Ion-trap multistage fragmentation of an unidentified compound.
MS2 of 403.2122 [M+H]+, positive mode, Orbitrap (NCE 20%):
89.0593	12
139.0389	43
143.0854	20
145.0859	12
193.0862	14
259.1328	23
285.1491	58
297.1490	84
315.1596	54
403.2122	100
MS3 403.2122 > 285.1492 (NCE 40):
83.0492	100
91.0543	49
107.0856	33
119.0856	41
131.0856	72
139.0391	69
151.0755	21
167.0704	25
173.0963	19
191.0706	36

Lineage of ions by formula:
C23H31O6+ -(C5H10O3)-> C18H21O3+
What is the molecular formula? C23H30O6
Biosynthetic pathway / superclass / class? Polyketides; Linear polyketides; Linear polyenes
Proposed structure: COc1cc(C=CC=CC=CC(C)=CC2(C)OC(C)C(C)(O)C2O)oc(=O)c1C
